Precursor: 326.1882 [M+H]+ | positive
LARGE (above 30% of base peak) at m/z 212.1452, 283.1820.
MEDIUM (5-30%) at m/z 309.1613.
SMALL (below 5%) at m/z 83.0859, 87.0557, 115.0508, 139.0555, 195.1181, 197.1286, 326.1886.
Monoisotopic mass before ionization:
325.1802
Molecular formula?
C16H24FN3O3
IHD?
6
Predicted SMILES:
C(C)(C)(C)C(COc1ccccc1F)NC(=O)C(C)NC(N)=O
Instrument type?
Bruker timsTOF Pro 2
Which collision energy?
20 eV
CCS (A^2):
177.8
